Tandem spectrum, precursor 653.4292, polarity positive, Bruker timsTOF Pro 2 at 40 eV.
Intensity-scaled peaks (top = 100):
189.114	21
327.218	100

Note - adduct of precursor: [2M+H]+. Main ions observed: 327.218 C19H27N4O+; 189.114 C10H13N4+. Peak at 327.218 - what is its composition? C19H27N4O+. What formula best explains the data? C19H26N4O. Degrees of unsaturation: 9. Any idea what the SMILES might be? Cn1c(CNC(=O)C2CCCCCCC2)nnc1-c1ccccc1. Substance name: N-[(4-methyl-5-phenyl-4H-1,2,4-triazol-3-yl)methyl]cyclooctanecarboxamide.
